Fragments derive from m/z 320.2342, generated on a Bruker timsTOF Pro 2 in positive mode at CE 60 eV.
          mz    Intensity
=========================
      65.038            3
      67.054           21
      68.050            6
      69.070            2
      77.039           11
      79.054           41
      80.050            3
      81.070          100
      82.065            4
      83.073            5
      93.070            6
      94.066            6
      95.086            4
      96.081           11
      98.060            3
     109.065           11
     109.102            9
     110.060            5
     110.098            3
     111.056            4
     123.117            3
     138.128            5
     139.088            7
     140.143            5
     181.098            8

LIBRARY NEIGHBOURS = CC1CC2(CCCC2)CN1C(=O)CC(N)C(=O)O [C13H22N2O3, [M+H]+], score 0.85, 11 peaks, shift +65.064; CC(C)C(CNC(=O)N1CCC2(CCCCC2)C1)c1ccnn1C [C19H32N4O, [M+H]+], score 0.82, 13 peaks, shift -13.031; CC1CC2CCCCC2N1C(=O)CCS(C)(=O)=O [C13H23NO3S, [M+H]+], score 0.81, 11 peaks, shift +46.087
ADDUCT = [M+H]+
NEUTRAL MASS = 319.2260
FORMULA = C18H29N3O2
FRAGMENTS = 109.065 C7H9O+, 96.081 C6H10N+, 81.070 C6H9+, 79.054 C6H7+, 67.054 C5H7+
SMILES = Cc1noc(C)c1CCCNC(=O)N1CC(C)C2CCCCC21
NAME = N-[3-(3,5-dimethyl-1,2-oxazol-4-yl)propyl]-3-methyl-octahydro-1H-indole-1-carboxamide
